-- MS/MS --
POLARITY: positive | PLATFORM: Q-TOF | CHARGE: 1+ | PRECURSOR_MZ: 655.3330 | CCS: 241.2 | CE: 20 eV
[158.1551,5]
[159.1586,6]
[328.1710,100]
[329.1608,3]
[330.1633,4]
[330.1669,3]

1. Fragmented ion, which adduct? [2M+H]+
2. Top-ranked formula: C15H25N3O3S
3. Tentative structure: COCc1csc(NC(=O)N(C)CC2(O)CCCCCC2)n1
